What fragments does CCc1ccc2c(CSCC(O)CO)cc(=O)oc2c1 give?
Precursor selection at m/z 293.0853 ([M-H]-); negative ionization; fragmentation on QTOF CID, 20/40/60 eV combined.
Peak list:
218.041 999
187.076 611
185.061 186
203.072 87
157.066 80
145.066 62
159.081 60
190.046 47
130.042 40
233.064 36
203.018 32
199.076 23
129.071 20
